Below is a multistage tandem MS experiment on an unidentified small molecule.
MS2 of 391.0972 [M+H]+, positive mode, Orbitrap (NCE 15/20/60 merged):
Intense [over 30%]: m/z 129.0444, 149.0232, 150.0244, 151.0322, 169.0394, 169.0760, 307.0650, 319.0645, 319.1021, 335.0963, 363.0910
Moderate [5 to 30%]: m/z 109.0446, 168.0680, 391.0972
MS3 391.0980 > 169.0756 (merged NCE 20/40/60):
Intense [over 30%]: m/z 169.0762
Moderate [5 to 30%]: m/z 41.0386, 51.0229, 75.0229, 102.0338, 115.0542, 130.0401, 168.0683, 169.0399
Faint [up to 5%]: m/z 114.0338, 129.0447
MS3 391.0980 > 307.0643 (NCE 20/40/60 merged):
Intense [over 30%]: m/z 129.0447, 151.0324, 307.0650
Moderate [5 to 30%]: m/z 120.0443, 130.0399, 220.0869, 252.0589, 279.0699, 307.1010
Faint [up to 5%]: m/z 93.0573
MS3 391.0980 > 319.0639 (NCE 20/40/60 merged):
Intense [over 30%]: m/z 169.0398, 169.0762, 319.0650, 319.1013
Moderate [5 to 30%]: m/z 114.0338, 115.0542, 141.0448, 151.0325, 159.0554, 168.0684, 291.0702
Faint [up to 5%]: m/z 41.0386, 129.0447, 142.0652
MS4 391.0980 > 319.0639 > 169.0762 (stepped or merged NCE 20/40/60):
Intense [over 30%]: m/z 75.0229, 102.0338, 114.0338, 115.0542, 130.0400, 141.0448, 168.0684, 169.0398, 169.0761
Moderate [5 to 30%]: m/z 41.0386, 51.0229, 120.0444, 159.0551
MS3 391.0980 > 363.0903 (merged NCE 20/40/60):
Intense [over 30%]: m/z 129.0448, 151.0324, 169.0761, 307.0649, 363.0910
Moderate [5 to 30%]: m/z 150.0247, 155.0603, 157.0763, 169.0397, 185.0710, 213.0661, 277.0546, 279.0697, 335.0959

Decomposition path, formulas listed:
C19H15N6O2S+ -(N2)-> C19H15N4O2S+
- From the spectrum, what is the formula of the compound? C19H14N6O2S
- Structure, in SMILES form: CCOC(=O)c1nnn2c1nc(Sc1nc3ccccc3[nH]1)c1ccccc12
